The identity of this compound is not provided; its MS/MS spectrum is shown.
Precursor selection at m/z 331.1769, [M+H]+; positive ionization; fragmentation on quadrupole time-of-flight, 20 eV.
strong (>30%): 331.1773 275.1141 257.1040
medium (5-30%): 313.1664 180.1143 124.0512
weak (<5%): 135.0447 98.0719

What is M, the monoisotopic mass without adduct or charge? 330.1692
Identify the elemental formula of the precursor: C17H23N4O3+
Product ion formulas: 275.1141 C13H15N4O3+; 257.1040 C13H13N4O2+; 180.1143 C9H14N3O+
Write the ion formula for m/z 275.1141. C13H15N4O3+
Fragment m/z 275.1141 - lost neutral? C4H8
Which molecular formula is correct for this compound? C17H22N4O3
What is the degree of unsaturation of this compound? 9
Functional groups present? carboxylic acid; urea; benzene ring; pyrazole
Which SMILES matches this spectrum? CCC(C)n1ncc(NC(=O)NCc2cccc(C(=O)O)c2)c1C
